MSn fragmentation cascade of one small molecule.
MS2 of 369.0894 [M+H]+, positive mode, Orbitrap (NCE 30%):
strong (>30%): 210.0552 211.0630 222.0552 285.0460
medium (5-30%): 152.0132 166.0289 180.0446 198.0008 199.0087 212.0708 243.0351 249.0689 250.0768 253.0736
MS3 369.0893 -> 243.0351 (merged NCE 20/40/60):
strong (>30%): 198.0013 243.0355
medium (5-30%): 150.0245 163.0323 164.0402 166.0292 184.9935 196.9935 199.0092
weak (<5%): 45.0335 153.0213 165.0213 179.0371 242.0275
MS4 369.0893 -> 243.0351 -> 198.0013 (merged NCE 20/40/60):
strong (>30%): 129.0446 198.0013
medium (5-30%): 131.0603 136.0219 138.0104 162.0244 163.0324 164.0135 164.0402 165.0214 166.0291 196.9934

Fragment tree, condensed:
C14H18ClN6O2S+ -(C4H6N4O)-> C10H12ClN2OS+ -(C2H5O)-> C8H7ClN2S+
Formula: C14H17ClN6O2S
Smiles: Cn1nnnc1SCC(=O)Nc1cc(Cl)ccc1N1CCOCC1
Name: N-[5-chloro-2-(morpholin-4-yl)phenyl]-2-[(1-methyl-1H-tetrazol-5-yl)sulfanyl]acetamide
